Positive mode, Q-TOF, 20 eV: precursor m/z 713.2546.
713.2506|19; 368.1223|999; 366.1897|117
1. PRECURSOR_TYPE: [2M+Na]+
2. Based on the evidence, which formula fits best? C17H19N3O5
3. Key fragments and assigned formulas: 368.1223 C17H19N3NaO5+
4. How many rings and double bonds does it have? 10
